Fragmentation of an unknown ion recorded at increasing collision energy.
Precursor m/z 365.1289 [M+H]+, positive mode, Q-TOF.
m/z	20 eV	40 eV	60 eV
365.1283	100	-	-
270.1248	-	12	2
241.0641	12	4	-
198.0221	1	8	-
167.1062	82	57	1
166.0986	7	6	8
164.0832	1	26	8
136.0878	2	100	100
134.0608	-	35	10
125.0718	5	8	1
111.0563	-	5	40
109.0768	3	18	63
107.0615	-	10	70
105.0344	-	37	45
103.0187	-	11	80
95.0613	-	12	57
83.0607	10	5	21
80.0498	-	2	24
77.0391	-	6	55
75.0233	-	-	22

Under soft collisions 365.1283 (C16H21N4O4S+) leads; under hard collisions 136.0878 (C7H10N3+) leads.
FORMULA: C16H20N4O4S
SMILES: CNC(=O)c1ccc(S(=O)(=O)N2CCOC(c3cnn(C)c3)C2)cc1
